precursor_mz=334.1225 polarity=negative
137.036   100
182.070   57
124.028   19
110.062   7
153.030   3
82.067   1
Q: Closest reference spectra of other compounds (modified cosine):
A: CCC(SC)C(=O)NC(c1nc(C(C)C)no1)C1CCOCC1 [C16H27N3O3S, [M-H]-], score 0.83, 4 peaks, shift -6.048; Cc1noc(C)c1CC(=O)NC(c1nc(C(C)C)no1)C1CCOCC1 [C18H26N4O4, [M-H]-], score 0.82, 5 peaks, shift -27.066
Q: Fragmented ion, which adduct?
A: [M-H]-
Q: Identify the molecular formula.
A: C16H21N3O3S
Q: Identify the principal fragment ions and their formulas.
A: 182.070 C8H10N2O3-; 137.036 C6H5N2O2-; 124.028 C5H4N2O2-; 110.062 C6H8NO-
Q: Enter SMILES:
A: o1nc(C)nc1C(NC(=O)C(C)c1ccsc1)C1CCOCC1
Q: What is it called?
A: N-[(3-methyl-1,2,4-oxadiazol-5-yl)(oxan-4-yl)methyl]-2-(thiophen-3-yl)propanamide
Q: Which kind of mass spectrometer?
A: Bruker timsTOF Pro 2
Q: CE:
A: 40 eV
Q: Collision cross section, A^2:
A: 182.6
